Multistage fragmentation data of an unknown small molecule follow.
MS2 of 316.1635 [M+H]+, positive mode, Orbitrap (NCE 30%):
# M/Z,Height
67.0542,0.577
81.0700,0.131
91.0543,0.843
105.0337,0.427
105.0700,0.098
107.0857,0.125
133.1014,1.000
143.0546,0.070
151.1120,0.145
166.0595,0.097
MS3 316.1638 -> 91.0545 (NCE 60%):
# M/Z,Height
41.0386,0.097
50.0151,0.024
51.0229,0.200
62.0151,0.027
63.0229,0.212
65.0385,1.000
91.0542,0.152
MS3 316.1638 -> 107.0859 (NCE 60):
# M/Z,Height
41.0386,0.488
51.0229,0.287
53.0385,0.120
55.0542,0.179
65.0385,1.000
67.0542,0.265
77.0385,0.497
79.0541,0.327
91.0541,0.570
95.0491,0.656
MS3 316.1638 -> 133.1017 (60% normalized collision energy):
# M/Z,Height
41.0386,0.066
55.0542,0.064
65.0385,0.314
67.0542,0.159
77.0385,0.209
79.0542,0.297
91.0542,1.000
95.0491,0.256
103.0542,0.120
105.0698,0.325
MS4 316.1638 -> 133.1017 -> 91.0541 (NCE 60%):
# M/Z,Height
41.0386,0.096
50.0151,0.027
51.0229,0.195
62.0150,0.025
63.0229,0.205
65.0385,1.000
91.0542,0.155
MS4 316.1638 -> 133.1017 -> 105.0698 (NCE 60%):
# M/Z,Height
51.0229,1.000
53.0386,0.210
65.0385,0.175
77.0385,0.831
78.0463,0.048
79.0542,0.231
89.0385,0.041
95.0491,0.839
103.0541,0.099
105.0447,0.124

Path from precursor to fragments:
C15H21F3N3O+ -(C8H14F3N3O)-> C7H7+
C15H21F3N3O+ -(C7H10F3N3O)-> C8H11+
C15H21F3N3O+ -(C5H8F3N3O)-> C10H13+ -(C3H6)-> C7H7+
C15H21F3N3O+ -(C5H8F3N3O)-> C10H13+ -(C2H4)-> C8H9+
What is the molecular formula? C15H20F3N3O. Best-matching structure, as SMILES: O=C(NCc1ncc(C(F)(F)F)[nH]1)C1CC1C1CCCCC1. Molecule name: 2-cyclohexyl-N-{[4-(trifluoromethyl)-1H-imidazol-2-yl]methyl}cyclopropane-1-carboxamide.
